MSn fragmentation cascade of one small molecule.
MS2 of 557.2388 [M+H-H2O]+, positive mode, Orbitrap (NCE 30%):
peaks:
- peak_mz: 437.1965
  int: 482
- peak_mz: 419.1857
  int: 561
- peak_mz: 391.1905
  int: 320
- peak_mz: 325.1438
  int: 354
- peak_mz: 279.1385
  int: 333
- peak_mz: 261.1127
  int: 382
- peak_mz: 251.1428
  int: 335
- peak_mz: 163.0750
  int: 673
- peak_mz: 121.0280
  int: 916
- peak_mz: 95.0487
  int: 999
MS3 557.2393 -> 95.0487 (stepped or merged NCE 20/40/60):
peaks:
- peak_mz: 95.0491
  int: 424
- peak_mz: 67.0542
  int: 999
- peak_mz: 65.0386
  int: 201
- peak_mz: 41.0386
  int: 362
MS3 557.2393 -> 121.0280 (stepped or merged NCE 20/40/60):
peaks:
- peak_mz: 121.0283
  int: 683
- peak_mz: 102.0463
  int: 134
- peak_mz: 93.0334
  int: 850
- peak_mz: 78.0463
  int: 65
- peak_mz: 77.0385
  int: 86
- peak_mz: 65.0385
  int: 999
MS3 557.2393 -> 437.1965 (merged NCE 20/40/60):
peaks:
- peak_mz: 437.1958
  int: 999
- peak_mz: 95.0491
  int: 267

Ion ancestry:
C30H37O10+ -(C24H30O9)-> C6H7O+
C30H37O10+ -(C23H32O8)-> C7H5O2+
C30H37O10+ -(C4H8O4)-> C26H29O6+
What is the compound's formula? C30H38O11
Based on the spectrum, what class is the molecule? Lipids and lipid-like molecules / Prenol lipids
Biosynthesis-based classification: Terpenoids; Triterpenoids
Proposed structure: CC(=O)OC1CC(O)C23COC(O)C1(C)C2CC(O)C1(C)C2C(=O)CC(c4ccoc4)C2(C)C(OC(C)=O)C(=O)C13
Q: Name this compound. Isochuanliansu
